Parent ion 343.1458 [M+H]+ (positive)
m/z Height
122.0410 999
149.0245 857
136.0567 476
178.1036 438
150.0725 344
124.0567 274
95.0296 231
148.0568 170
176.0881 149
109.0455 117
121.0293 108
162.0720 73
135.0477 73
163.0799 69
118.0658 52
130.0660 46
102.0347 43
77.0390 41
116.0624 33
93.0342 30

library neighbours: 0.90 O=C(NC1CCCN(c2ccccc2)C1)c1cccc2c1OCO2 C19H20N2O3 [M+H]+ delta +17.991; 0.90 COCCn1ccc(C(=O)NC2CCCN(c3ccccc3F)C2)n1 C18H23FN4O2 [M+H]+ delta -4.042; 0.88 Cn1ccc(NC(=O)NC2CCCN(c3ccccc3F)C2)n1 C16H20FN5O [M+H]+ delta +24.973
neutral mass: 342.1380
formula: C19H19FN2O3
fragments: 149.0245 C8H5O3+; 136.0567 C8H7FN+; 122.0410 C7H5FN+
smiles: C1(NC(=O)c2cccc3c2OCO3)CCCN(c2ccccc2F)C1
instrument: Bruker timsTOF Pro 2
collision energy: 60 eV
ccs: 178.9
